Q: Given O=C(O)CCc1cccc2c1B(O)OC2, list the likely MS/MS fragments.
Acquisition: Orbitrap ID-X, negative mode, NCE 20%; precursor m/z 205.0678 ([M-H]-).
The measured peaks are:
m/z 42.9994 <8>  159.0615 <3>  161.0778 <100>  187.0568 <10>  205.0673 <83>.
